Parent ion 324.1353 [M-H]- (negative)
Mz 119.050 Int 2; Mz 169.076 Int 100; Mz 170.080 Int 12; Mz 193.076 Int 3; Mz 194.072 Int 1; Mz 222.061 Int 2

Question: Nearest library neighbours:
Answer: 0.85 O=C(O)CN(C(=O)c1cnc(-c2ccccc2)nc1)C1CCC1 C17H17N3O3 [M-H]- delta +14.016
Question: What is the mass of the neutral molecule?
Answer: 325.1426
Question: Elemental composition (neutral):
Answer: C18H19N3O3
Question: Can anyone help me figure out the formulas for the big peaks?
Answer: 169.076 C11H9N2-
Question: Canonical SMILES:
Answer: Cc1nc(-c2ccccc2)ncc1C(=O)NC1CCCC1C(=O)O
Question: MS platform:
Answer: Bruker timsTOF Pro 2
Question: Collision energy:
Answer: 60 eV
Question: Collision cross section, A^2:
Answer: 184.4
